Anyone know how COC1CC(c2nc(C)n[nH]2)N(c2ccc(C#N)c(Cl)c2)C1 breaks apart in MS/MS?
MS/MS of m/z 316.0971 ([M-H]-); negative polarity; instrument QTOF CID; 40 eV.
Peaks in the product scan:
108.056:2 115.030:33 120.056:29 122.072:14 137.059:14 151.007:100 152.083:11
